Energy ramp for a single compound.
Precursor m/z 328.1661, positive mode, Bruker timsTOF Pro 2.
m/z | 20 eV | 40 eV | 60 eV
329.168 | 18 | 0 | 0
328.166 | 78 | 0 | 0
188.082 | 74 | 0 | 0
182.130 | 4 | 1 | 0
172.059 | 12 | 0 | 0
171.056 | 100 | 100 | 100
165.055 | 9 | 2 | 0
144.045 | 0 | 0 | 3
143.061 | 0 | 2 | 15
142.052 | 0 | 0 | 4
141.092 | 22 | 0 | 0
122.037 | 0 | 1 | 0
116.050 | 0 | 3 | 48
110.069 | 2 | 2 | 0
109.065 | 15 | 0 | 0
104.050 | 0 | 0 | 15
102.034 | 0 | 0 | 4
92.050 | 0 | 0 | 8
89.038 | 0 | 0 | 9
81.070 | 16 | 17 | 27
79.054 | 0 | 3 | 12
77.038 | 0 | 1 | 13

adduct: [M+H]+
formula: C18H21N3O3
smiles: COC(=O)C1CCC(NC(=O)c2cn(-c3ccccc3)cn2)CC1
